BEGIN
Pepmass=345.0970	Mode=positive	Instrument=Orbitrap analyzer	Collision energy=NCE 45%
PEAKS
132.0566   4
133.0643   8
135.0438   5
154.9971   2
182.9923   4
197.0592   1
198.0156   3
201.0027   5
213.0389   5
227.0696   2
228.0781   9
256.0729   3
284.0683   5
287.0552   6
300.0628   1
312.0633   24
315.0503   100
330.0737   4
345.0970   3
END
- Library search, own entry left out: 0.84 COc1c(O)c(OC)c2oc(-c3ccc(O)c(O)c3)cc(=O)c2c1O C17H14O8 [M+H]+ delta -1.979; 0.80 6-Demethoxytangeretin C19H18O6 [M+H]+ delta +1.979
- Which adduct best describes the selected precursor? [M+H]+
- Write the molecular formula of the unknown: C18H16O7
- What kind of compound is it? Phenylpropanoids and polyketides > Flavonoids > O-methylated flavonoids
- Which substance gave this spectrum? Nevadensin
- Deduced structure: c1(O)c(OC)c(O)c2c(=O)cc(-c3ccc(OC)cc3)oc2c1OC
